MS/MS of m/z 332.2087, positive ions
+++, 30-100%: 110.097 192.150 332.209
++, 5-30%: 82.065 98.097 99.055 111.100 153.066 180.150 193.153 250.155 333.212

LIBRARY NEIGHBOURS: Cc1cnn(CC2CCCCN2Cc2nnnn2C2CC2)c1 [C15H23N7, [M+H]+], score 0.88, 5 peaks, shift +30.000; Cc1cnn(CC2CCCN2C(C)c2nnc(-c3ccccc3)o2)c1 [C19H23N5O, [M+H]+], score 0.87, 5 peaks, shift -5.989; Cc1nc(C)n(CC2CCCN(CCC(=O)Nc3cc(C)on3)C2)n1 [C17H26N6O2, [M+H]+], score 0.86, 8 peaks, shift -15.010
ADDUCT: [M+H]+
NEUTRAL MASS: 331.2008
CANDIDATE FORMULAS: C12H28F3N5S (-1.0 ppm), C17H25N5O2 (+1.8 ppm), C16H30ClN3O2 (-3.7 ppm), C12H26ClN9 (+4.4 ppm), C12H23F2N9 (-9.1 ppm); 17 CHNOPSFCl formulas within 10 ppm
FORMULA: C17H25N5O2
RDBE: 8
GROUPS: amide, tertiary amine, piperidine, pyrazole
SMILES: Cc1cnn(CC2CCCCN2CCC(=O)Nc2cc(C)on2)c1
INSTRUMENT: Bruker timsTOF Pro 2
COLLISION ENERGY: stepped 20/40/60 eV
CCS: 178.4
